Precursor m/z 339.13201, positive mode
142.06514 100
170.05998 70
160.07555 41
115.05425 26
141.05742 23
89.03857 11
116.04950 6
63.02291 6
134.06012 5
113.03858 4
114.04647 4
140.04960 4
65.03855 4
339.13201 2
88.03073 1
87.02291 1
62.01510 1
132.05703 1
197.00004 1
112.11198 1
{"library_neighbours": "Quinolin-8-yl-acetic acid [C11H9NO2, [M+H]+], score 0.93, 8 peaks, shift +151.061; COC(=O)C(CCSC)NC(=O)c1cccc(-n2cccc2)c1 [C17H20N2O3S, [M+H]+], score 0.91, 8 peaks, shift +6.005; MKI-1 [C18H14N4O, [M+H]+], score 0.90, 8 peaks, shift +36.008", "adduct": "[M+H]+", "candidate_formulas": "C17H17F3N2O2 (+1.5 ppm), C16H28Cl2OS (+2.8 ppm), C15H28ClO2PS (+3.3 ppm); 36 CHNOPSFCl formulas within 5 ppm", "formula": "C17H17F3N2O2", "fragments": "170.05998 C11H8NO+; 142.06514 C10H8N+; 141.05742 C10H7N+; 140.04960 C10H6N+; 113.03858 C9H5+", "groups": "amide, alcohol, benzene ring, pyridine, piperidine, trifluoromethyl", "smiles": "O=C(Cc1cccc2cccnc12)N1CCC(O)(C(F)(F)F)CC1", "instrument": "Orbitrap ID-X, MSn scans merged into one pseudo-MS2", "collision_energy": "merged NCE 20/30/40/60"}
